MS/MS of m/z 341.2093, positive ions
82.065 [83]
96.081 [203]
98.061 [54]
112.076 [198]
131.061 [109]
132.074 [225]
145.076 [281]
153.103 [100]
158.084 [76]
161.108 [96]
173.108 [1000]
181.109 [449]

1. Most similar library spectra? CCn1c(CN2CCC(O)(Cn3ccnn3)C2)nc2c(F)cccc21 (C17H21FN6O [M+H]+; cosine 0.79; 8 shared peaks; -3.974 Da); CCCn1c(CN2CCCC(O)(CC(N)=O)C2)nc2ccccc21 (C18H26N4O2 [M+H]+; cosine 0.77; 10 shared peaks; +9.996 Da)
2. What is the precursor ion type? [M+H]+
3. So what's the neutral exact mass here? 340.2012
4. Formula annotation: C18H24N6O
5. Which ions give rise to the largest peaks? 181.109 C8H13N4O+, 173.108 C11H13N2+, 145.076 C9H9N2+, 112.076 C6H10NO+, 96.081 C6H10N+
6. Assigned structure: CCCn1c(CN2CCC(O)(Cn3ccnn3)C2)nc2ccccc21
7. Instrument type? Bruker timsTOF Pro 2
8. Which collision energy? 40 eV
9. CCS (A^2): 178.4
